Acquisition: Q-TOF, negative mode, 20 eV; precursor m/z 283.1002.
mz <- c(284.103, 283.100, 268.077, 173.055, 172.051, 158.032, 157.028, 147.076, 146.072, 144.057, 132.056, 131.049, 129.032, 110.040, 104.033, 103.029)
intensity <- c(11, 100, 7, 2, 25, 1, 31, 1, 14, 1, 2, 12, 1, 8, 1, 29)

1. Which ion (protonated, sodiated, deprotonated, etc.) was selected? [M-H]-
2. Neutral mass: 284.1073
3. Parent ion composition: C15H12FN4O-
4. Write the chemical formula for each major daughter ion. 172.051 C9H6N3O-, 157.028 C8H3N3O-, 103.029 C6H3N2-
5. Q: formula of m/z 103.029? C6H3N2-
6. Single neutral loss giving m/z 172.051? C6H6FN
7. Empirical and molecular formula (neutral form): C15H13FN4O
8. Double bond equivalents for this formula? 11
9. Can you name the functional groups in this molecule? amide, aniline nitrogen, nitrile, benzene ring, pyridine, aryl fluoride
10. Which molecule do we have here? 2-[(6-cyanopyridin-3-yl)(methyl)amino]-N-(3-fluorophenyl)acetamide
11. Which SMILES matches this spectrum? CN(CC(=O)Nc1cccc(F)c1)c1ccc(C#N)nc1
